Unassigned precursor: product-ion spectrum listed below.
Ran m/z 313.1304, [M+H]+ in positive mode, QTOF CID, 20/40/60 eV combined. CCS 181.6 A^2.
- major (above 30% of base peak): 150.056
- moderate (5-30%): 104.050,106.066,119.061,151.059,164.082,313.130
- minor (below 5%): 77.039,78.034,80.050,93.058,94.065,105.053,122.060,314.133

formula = C16H16N4O3
smiles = O=C(NC(Cc1ccncc1)C(=O)O)c1ccnc(C2CC2)n1
